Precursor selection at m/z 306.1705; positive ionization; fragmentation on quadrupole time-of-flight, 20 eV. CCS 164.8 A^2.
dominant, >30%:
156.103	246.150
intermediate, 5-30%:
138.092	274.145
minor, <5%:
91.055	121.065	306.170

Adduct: [M+H]+
Formula: C17H23NO4
Groups: carboxylic acid, amide, methoxy, benzene ring, piperidine
Smiles: COC(C(=O)N1CCCCC1CCC(=O)O)c1ccccc1
Name: 3-[1-(2-methoxy-2-phenylacetyl)piperidin-2-yl]propanoic acid
